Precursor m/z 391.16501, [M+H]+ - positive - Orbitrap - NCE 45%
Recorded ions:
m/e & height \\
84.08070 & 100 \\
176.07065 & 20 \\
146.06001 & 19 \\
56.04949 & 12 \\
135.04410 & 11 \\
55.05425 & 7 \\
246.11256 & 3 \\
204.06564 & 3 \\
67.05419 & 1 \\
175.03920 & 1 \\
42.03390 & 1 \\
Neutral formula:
C23H22N2O4
Propose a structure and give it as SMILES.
c1ccc(OC2CCN(C(=O)Cc3ccc4c(c3)OCO4)CC2)c2ncccc12
